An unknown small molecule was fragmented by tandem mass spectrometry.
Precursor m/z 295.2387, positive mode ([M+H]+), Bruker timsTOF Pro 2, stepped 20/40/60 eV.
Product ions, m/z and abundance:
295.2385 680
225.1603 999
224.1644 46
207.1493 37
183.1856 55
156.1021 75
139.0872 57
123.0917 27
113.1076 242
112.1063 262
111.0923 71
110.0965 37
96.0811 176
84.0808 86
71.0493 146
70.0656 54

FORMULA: C17H30N2O2
GROUPS: amide, tertiary amine, pyrrolidine
SMILES: CC(C)C1CC(N2CCCC2)CN1C(=O)CC1CCCO1
